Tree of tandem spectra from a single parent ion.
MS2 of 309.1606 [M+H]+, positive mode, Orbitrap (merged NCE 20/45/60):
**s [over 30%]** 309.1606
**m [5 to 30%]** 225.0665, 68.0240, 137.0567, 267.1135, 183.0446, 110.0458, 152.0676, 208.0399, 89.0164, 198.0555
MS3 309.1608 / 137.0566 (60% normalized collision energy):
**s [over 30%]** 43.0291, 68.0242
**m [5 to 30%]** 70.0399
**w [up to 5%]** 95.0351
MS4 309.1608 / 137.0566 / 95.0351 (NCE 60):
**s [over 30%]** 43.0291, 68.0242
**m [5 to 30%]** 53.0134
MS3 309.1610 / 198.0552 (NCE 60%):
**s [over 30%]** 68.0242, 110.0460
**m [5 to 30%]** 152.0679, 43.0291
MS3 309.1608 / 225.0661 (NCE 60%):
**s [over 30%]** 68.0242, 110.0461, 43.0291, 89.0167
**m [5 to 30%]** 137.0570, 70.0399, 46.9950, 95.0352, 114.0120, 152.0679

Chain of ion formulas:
C12H21N8S+, minus C6H12 gives C6H9N8S+
Formula	C12H20N8S
Name	6-[3-(METHYLSULFANYL)-1H-1,2,4-TRIAZOL-1-YL]-N2,N4-BIS(PROPAN-2-YL)-1,3,5-TRIAZINE-2,4-DIAMINE
Smiles	CSc1ncn(-c2nc(NC(C)C)nc(NC(C)C)n2)n1
